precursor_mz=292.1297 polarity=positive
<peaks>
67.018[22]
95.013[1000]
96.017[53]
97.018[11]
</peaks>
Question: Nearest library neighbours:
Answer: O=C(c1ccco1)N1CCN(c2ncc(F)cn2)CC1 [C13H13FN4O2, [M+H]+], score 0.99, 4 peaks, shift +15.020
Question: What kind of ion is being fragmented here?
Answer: [M+H]+
Question: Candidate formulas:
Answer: C14H17N3O4 (+1.8 ppm), C10H21F3NO3P (+4.5 ppm), C12H22FN3S2 (-5.1 ppm), C8H18N7O3P (+5.3 ppm); 24 CHNOPSFCl formulas within 10 ppm
Question: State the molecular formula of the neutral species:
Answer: C14H17N3O4
Question: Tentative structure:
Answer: CC(C)c1nnc(C2COCCN2C(=O)c2ccoc2)o1
Question: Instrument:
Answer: Bruker timsTOF Pro 2
Question: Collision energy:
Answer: 60 eV
Question: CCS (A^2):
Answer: 164.3
